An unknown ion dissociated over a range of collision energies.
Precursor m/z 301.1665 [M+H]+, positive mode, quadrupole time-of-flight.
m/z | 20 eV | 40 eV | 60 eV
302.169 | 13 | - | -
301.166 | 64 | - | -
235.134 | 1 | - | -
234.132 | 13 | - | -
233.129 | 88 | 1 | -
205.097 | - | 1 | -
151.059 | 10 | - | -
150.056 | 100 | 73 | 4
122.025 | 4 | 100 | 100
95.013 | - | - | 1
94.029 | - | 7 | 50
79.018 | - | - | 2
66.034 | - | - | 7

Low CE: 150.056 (C8H8NO2+) most intense. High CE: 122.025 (C6H4NO2+) most intense.
Question: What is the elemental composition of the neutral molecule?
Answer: C16H20N4O2
Question: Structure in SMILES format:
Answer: CCOc1ccc(C(=O)N2CCCC(n3ccnc3)C2)cn1
Question: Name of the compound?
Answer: 2-ethoxy-5-[3-(1H-imidazol-1-yl)piperidine-1-carbonyl]pyridine
